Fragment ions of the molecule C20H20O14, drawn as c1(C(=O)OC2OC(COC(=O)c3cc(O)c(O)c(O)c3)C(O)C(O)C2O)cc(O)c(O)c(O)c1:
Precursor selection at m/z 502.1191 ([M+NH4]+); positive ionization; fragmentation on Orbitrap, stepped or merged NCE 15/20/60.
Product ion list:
153.0183 ... 100,
315.0715 ... 66,
171.0291 ... 25,
297.0610 ... 21,
81.0332 ... 10,
127.0389 ... 6,
97.0283 ... 5,
143.0339 ... 5,
109.0283 ... 5,
69.0332 ... 4,
125.0232 ... 4,
145.0497 ... 4,
85.0281 ... 3,
467.0815 ... 3,
79.0177 ... 2
